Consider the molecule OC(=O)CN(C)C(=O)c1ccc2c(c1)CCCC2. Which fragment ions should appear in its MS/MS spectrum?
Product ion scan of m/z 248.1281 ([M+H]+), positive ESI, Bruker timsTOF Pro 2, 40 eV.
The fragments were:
peaks <- data.frame(x = c(91.055, 103.055, 115.055, 116.063, 128.062, 129.071, 131.086, 159.081),
  relInt = c(557, 28, 81, 189, 20, 175, 510, 1000))
Collision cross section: 159.1
